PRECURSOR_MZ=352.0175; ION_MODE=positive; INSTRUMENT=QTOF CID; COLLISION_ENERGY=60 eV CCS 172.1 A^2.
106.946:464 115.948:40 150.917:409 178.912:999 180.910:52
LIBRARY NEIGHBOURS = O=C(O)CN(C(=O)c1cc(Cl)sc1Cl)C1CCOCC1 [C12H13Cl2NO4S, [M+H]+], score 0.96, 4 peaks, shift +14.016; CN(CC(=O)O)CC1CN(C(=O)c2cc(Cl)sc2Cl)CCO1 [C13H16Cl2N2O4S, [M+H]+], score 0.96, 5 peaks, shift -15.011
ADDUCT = [M+H]+
NEUTRAL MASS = 351.0099
CANDIDATE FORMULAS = C10H10ClN3O9 (-0.9 ppm), C13H15Cl2NO4S (+1.0 ppm), C10H11F5NO3PS (-4.3 ppm), C9H14Cl2F2N3O3P (-4.5 ppm), C13H12Cl2FNO5 (+7.3 ppm); 124 CHNOPSFCl formulas within 10 ppm
FORMULA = C13H15Cl2NO4S
FRAGMENTS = 178.912 C5HCl2OS+, 150.917 C4HCl2S+, 115.948 C4HClS+
SMILES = Clc1sc(Cl)cc1C(=O)N(CCC(=O)O)C1CCOCC1
